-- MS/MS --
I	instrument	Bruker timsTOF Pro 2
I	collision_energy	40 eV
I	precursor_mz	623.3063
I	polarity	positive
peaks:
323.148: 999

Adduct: [2M+Na]+
Formula: C16H20N4O2
